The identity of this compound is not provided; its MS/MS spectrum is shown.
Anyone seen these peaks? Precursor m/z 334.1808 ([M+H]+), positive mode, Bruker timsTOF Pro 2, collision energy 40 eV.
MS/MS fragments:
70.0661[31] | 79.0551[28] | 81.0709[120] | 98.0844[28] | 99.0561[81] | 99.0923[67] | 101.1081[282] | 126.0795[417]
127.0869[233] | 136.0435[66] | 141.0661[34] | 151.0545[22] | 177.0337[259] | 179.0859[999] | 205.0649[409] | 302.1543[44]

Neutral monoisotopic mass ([M+H]+): 334.1808 - 1.0073 = 333.1735 Da
Formula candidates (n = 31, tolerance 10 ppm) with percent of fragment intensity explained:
C12H21F2N7O2 +3.1 ppm, 87%
C14H27N3O4S +3.9 ppm, 100%
C15H20FN7O +6.6 ppm, 100%
C18H19N7 +10.0 ppm, 93%
Fragments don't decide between C14H27N3O4S and C15H20FN7O here. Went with C14H27N3O4S (+3.9 ppm, RDBE 3).
Fragment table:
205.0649 C7H13N2O3S+, loss of C7H15NO
127.0869 C6H11N2O+, loss of C8H17NO3S
126.0795 C6H10N2O+, loss of C8H18NO3S
101.1081 C5H13N2+, loss of C9H15NO4S
99.0923 C5H11N2+, loss of C9H17NO4S
99.0561 C4H7N2O+, loss of C10H21NO3S
81.0709 C6H9+, loss of C8H19N3O4S
Fragmentation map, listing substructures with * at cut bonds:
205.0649 *C(=O)N1CCCN(S(C)(=O)=O)CC1
127.0869 *C(=O)N1CCCN(*)CC1
126.0795 *C(=O)N1CCCN(*)CC1
101.1081 *N1CCCN(*)CC1
Output: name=4-methanesulfonyl-N-[1-(1-methoxycyclobutyl)ethyl]-1,4-diazepane-1-carboxamide; formula=C14H27N3O4S; smiles=COC1(C(C)NC(=O)N2CCCN(S(C)(=O)=O)CC2)CCC1
